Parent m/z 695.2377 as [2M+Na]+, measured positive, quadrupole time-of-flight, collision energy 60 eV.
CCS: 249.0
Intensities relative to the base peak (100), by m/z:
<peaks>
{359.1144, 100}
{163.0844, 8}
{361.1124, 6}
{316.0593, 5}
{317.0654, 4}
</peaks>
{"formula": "C17H21ClN2O3", "precursor_ion": "C34H42Cl2N4NaO6+", "smiles": "CC(C)Oc1ccc(Cl)cc1C(=O)N1C2CCC1(C(N)=O)CC2"}
